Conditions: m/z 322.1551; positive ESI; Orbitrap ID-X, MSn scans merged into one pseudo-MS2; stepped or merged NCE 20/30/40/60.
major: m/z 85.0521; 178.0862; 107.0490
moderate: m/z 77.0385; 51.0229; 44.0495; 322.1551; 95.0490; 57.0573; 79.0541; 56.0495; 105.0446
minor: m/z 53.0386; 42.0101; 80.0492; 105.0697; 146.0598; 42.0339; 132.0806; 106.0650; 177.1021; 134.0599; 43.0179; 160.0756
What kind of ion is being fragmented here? [M+H]+
Which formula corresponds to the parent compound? C19H19N3O2
Top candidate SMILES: O=C(COc1ccccc1)NCCn1cc(-c2ccccc2)cn1
